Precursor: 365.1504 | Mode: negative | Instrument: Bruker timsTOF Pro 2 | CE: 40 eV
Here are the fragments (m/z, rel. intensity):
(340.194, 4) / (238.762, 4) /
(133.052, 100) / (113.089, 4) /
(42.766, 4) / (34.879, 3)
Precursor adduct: [M-H]-
Formulas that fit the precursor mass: C21H22N2O4 (-0.8 ppm), C11H24Cl2N10 (+3.9 ppm), C24H21F3 (-5.1 ppm), C11H23FN8O3S (-5.8 ppm), C18H26N2O4S (-10.0 ppm); 79 CHNOPSFCl formulas within 10 ppm
Elemental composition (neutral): C21H22N2O4
Annotated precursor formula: C21H21N2O4-
Unsaturation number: 12
Structure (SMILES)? COc1ccc2c(c1)CCN2C(=O)C1CCCN1C(=O)c1ccccc1O
